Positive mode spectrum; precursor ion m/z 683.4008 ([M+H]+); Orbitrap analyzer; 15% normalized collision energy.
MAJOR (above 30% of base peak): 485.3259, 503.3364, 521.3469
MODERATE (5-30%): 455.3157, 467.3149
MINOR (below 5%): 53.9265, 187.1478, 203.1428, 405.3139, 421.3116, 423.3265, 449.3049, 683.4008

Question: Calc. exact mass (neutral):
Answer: 682.3928
Question: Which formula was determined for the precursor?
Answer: C36H59O12+
Question: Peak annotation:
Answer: 521.3469 C30H49O7+; 503.3364 C30H47O6+; 485.3259 C30H45O5+
Question: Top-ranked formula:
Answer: C36H58O12
Question: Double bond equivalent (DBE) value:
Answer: 8
Question: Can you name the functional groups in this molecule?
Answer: carboxylic acid; alcohol; glycoside
Question: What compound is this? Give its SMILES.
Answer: CC1(C)CCC2(C(=O)O)C(O)CC3(C)C(=CCC4C5(C)CC(O)C(OC6OC(CO)C(O)C(O)C6O)C(CO)(CO)C5CCC43C)C2C1
Question: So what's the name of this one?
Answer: 3-O-beta-D-Glucopyranosylplatycodigenin
